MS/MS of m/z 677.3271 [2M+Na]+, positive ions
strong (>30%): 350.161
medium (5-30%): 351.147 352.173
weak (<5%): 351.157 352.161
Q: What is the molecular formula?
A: C17H21N5O2
Q: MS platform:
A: Bruker timsTOF Pro 2
Q: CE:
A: 20 eV
